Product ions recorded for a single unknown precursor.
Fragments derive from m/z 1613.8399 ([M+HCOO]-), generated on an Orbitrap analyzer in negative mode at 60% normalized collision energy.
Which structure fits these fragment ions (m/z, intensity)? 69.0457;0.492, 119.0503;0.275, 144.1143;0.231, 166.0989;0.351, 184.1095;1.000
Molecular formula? C80H113ClN18O13. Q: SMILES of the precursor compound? c1cccc2ccc(CC(NC(C)=O)C(=O)NC(Cc3ccc(Cl)cc3)C(=O)NC(Cc3cccnc3)C(=O)NC(CO)C(=O)NC(Cc3ccc(O)cc3)C(=O)NC(CCCCN=C(NCC)NCC)C(=O)NC(CC(C)C)C(=O)NC(CCCCN=C(NCC)NCC)C(=O)N3CCCC3C(=O)NC(C)C(N)=O)cc12. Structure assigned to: Ganirelix.
